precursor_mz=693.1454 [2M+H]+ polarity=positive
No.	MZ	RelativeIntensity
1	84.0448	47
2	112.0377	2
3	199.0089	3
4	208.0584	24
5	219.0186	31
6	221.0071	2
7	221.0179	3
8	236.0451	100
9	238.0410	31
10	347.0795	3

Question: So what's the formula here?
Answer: C15H14ClF3N2O2
Question: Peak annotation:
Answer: 84.0448 C4H6NO+
Question: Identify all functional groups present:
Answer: amide, lactam, benzene ring, trifluoromethyl, aryl chloride
Question: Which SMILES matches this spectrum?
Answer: O=C1CCC(C(=O)NC2(c3cc(C(F)(F)F)ccc3Cl)CC2)N1
Question: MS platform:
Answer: Bruker timsTOF Pro 2
Question: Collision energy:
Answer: 60 eV
Question: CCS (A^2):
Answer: 230.9
